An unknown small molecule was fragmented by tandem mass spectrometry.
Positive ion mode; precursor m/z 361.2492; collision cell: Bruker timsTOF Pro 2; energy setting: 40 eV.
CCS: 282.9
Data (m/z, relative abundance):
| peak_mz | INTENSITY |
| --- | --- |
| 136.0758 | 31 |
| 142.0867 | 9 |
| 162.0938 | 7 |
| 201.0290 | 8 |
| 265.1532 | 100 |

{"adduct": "[M+H]+", "formula": "C21H32N2O3", "smiles": "Cc1cccc(CC(=O)N2CC(C)C(C)(CNC(=O)OC(C)(C)C)C2)c1"}
